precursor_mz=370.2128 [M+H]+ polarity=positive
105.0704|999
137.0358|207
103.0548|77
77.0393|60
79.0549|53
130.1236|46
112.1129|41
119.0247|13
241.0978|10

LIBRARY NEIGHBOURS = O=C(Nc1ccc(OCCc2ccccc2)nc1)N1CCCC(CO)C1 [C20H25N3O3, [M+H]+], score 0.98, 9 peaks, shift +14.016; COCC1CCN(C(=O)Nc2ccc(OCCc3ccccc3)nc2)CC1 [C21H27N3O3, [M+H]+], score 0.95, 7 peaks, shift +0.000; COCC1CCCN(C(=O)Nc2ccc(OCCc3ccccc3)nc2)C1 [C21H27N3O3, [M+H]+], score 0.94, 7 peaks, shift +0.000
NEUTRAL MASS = 369.2052
FORMULA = C21H27N3O3
SMILES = c1(OCCc2ccccc2)ccc(NC(=O)N2CCC(C(C)O)CC2)cn1
INSTRUMENT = Bruker timsTOF Pro 2
COLLISION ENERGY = 40 eV
CCS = 197.6
